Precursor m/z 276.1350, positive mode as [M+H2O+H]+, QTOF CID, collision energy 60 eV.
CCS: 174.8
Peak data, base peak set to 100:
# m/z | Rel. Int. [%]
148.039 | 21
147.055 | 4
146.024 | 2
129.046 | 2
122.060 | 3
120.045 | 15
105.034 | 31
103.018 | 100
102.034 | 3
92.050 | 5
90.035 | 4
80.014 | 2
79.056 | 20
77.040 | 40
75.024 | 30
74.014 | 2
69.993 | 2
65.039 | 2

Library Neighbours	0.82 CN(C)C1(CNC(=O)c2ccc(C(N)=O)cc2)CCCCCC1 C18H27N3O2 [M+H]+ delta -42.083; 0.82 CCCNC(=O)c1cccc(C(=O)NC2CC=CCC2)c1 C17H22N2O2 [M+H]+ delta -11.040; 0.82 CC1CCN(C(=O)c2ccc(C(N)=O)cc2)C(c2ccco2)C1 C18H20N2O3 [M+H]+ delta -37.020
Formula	C14H15N3O2
Smiles	c1(-c2ncno2)ccc(C(=O)NC2CCCC2)cc1
